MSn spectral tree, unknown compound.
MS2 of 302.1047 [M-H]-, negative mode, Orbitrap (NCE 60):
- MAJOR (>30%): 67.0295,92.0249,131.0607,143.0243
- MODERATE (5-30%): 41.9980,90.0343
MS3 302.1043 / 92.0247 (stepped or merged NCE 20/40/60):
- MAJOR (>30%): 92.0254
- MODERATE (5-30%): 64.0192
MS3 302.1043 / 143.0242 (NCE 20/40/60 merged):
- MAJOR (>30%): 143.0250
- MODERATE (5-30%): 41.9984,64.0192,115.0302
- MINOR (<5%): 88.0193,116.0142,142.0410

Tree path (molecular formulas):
C17H12N5O-, minus C9H9N3 gives C8H3N2O-
What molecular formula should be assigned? C17H13N5O. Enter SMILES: N#Cc1cccc(NC(=O)c2cc(C3CC3)n3nccc3n2)c1. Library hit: N-(3-CYANOPHENYL)-7-CYCLOPROPYLPYRAZOLO[1,5-A]PYRIMIDINE-5-CARBOXAMIDE.
